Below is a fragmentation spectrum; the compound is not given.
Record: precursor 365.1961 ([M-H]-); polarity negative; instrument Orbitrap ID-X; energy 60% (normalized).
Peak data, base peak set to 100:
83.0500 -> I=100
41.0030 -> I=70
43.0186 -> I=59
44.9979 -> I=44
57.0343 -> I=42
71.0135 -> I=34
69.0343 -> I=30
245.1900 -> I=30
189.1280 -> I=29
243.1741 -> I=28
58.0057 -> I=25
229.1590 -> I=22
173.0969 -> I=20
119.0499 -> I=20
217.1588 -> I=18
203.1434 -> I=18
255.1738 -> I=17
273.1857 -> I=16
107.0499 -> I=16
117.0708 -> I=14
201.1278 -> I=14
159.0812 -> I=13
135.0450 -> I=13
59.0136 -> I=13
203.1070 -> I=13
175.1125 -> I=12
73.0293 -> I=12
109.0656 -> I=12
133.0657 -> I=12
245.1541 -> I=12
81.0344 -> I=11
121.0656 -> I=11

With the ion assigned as [M-H]-, the free molecule has mass 365.1961 + 1.0073 = 366.2034.
Got 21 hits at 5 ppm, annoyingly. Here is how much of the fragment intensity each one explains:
C21H31FO2S +1.4 ppm, 100%
C20H30O6 -2.4 ppm, 100%
C11H24F2N10O2 -4.9 ppm, 98%
C16H26N6O4 +5.0 ppm, 98%
Fragment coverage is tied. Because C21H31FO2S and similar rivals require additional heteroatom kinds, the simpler C20H30O6 is chosen (-2.4 ppm; RDBE 6).
Top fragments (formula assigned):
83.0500 C5H7O-, loss of C15H22O5
57.0343 C3H5O-, loss of C17H24O5
44.9979 CHO2-, loss of C19H28O4
43.0186 C2H3O-, loss of C18H26O5
41.0030 C2HO-, loss of C18H28O5
Here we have challenge-230, C20H30O6, whose SMILES is C12(C)CCC(C)C(C)(CCC3=CC(O)OC3=O)C1CC(O)C(O)C21CO1.
